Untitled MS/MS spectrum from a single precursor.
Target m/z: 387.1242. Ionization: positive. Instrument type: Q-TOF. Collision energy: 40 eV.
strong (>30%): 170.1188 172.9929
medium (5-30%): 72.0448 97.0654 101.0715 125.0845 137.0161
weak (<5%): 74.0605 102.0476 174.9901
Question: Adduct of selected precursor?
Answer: [M+H]+
Question: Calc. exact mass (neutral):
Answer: 386.1164
Question: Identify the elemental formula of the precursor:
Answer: C18H25Cl2N2O3+
Question: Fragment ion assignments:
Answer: 172.9929 C8H7Cl2+; 170.1188 C9H16NO2+; 137.0161 C8H6Cl+; 125.0845 C7H11NO+; 101.0715 C4H9N2O+; 97.0654 C6H9O+; 74.0605 C3H8NO+; 72.0448 C3H6NO+
Question: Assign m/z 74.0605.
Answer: C3H8NO+
Question: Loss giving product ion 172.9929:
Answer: C10H18N2O3
Question: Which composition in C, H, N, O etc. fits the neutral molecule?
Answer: C18H24Cl2N2O3
Question: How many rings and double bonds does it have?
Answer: 7
Question: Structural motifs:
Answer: amide, tertiary amine, benzene ring, morpholine, aryl chloride
Question: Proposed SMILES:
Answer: CC(NC(=O)CN1CCOC2(CCOCC2)C1)c1ccc(Cl)c(Cl)c1
